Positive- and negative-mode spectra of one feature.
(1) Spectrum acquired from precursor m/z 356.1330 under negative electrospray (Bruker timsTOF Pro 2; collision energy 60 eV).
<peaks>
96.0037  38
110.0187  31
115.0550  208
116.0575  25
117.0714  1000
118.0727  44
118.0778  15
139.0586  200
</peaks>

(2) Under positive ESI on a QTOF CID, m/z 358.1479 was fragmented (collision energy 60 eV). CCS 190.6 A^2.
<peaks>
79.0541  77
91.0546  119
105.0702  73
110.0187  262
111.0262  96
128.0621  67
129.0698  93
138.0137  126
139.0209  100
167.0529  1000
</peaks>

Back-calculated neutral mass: 357.1403 from 356.1330 as [M-H]-, 357.1406 from 358.1479 as [M+H]+.
Formula:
C20H23NO3S
Write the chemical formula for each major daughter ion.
from the [M+H]+ precursor, 167.0529 C9H11OS+, 139.0209 C7H7OS+, 138.0137 C7H6OS+, 110.0187 C6H6S+, 91.0546 C7H7+
Elucidated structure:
CCCc1cc(C(=O)N2CC(C(=O)O)C(c3ccccc3)C2)sc1C
